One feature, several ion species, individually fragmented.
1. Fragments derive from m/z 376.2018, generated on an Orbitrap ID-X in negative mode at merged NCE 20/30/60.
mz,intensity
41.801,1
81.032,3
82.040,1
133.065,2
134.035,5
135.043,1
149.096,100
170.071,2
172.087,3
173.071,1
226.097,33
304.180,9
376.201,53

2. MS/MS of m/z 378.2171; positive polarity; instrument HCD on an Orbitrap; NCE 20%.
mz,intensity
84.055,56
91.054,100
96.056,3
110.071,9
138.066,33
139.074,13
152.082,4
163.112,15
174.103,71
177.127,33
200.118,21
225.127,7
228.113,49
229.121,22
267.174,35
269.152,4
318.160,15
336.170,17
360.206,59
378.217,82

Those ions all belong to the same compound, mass 377.2091 from 376.2018 as [M-H]-, 377.2098 from 378.2171 as [M+H]+.
Candidate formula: C23H27N3O2
Fragment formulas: from the [M+H]+ precursor, 360.206 C23H26N3O+; 228.113 C13H14N3O+; 174.103 C10H12N3+; 91.054 C7H7+; 84.055 C3H6N3+
In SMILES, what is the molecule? C(=O)(Nc1ccnn1Cc1ccccc1)C(C)Oc1cc(C)ccc1C(C)C
